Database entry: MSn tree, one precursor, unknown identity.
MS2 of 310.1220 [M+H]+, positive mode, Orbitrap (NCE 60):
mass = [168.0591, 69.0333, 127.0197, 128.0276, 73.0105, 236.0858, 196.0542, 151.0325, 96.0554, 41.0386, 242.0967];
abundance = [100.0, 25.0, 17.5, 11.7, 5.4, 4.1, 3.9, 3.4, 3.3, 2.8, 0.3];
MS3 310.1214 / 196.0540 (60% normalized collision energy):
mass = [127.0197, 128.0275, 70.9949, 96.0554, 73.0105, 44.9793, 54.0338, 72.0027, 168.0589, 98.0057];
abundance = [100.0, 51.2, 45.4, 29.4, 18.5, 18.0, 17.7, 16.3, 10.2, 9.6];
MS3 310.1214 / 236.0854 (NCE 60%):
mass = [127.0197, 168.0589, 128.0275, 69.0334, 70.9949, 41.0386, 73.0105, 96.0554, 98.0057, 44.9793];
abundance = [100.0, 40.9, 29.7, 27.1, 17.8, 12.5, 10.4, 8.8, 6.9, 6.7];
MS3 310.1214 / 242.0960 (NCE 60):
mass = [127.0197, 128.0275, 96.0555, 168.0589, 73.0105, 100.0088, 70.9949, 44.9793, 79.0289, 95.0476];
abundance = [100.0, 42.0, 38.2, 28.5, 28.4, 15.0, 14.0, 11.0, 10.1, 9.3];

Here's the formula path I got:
C14H20N3O3S+, minus C6H10O2 gives C8H10N3OS+
C14H20N3O3S+, minus C3H6O2 gives C11H14N3OS+
C14H20N3O3S+, minus C4H4O gives C10H16N3O2S+
FORMULA	C14H19N3O3S
SMILES	CCOC(=O)C(CC)Sc1ccc(NC(=O)C2CC2)nn1
